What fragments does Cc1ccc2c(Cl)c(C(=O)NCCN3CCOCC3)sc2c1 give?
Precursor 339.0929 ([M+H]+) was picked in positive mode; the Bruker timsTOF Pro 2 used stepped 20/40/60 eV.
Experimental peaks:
'114.0914' '5'
'137.0156' '6'
'145.0111' '4'
'146.0186' '9'
'180.9877' '45'
'208.9827' '100'
'252.0249' '100'
'339.0937' '53'
Ion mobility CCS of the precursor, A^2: 179.8
